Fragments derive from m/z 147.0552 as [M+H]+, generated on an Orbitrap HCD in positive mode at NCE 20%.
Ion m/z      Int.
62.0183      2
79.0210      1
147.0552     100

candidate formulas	C8H6N2O (-0.6 ppm)
formula	C8H6N2O
precursor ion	C8H7N2O+
